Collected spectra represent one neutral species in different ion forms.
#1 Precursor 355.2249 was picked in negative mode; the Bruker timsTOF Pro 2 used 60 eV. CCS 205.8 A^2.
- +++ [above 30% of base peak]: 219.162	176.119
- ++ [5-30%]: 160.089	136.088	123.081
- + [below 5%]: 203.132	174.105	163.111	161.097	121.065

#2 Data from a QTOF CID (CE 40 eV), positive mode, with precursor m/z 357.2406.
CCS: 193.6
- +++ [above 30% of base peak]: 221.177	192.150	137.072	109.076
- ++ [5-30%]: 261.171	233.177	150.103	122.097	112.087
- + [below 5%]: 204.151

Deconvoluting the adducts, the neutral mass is 356.2322 from 355.2249 as [M-H]-; 356.2333 from 357.2406 as [M+H]+.
{"formula": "C19H28N6O", "fragments": "from the [M+H]+ precursor, 233.177 C13H21N4+, 221.177 C12H21N4+, 192.150 C11H18N3+, 137.072 C7H9N2O+, 109.076 C6H9N2+", "smiles": "Cc1cc(C)n(CC(=O)N2CC(c3nc(C(C)C)n[nH]3)C(C3CC3)C2)n1"}
